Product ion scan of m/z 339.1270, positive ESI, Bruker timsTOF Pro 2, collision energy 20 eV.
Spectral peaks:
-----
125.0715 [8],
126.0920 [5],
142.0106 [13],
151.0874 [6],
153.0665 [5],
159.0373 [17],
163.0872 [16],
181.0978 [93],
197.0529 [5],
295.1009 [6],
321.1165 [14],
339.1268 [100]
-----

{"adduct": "[M+H]+", "formula": "C15H16F2N4O3", "precursor_ion": "C15H17F2N4O3+", "fragments": "321.1165 C15H15F2N4O2+, 159.0373 C6H5F2N2O+, 142.0106 C6H2F2NO+", "smiles": "CCn1cc(OC2COCC2NC(=O)c2ncc(F)cc2F)cn1"}
